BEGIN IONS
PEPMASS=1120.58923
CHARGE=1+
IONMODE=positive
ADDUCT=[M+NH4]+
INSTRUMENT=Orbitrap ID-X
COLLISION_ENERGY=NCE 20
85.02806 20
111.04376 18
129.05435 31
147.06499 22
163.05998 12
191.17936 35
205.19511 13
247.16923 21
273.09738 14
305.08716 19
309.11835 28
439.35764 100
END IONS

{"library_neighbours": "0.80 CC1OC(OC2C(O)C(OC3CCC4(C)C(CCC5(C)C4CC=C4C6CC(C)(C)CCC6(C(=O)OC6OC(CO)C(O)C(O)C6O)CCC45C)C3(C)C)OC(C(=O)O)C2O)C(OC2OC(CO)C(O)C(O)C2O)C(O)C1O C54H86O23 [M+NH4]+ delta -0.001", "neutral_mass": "1102.5560", "formula": "C54H86O23", "fragments": "163.05998 C6H11O5+, 147.06499 C6H11O4+, 129.05435 C6H9O3+, 111.04376 C6H7O2+, 85.02806 C4H5O2+", "class": "Terpene glycosides", "np_class": "Terpenoids > Triterpenoids > Oleanane triterpenoids", "smiles": "CC1OC(OC2C(C(=O)O)OC(OC3CCC4(C)C(CCC5(C)C4CC=C4C6CC(C)(C)CCC6(C(=O)OC6OC(CO)C(O)C(O)C6O)CCC45C)C3(C)C)C(OC3OC(CO)C(O)C(O)C3O)C2O)C(O)C(O)C1O", "reported_from": "Schefflera arboricola"}
